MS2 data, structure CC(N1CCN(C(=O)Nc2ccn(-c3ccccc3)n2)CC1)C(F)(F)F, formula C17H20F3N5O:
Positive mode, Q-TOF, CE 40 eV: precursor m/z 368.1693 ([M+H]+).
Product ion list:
mz = [186.067,183.111,143.061,140.069,119.062,118.065];
intensity = [100,20,6,7,2,3];
assignment = ["C10H8N3O+","C7H14F3N2+","","C5H9F3N+","",""]
